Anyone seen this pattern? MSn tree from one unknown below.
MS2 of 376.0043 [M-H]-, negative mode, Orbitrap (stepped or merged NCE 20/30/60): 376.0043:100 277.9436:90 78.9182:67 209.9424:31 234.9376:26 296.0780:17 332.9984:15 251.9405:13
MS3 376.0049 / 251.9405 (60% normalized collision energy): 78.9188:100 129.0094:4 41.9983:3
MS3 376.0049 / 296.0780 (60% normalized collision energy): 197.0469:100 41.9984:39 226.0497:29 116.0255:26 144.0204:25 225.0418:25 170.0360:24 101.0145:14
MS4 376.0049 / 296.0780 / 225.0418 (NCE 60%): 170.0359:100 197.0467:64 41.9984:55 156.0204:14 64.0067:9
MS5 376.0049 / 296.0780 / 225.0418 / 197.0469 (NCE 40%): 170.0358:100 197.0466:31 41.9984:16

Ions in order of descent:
C14H11BrN5O3-, minus BrH gives C14H10N5O3-, minus C3H5NO gives C11H5N4O2-, minus CO gives C10H5N4O-
- Neutral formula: C14H12BrN5O3
- SMILES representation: C1NC(=O)CCC1c1noc(-c2cc(Br)cc3[nH]c(=O)[nH]c23)n1
- What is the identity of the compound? 6-bromo-4-[3-(6-oxopiperidin-3-yl)-1,2,4-oxadiazol-5-yl]-2,3-dihydro-1H-1,3-benzodiazol-2-one
